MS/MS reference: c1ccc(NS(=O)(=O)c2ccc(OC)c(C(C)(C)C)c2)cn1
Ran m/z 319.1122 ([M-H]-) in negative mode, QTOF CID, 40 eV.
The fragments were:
"m/z (Th)","norm. int.","Annotation"
"91.031","0.11","C5H3N2-"
"92.038","0.28","C5H4N2-"
"93.045","0.30","C5H5N2-"
"148.052","0.06",""
"155.998","0.08","C5H4N2O2S-"
"174.091","0.02",""
"207.093","0.04",""
"213.117","0.02",""
"223.089","0.05",""
"225.102","0.16",""
"239.119","1.00",""
"248.025","0.05","C11H8N2O3S-"
"287.086","0.03","C15H15N2O2S-"
"289.065","0.27","C14H13N2O3S-"
"303.083","0.11","C15H15N2O3S-"
"319.114","0.27","C16H19N2O3S-"
Collision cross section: 175.4
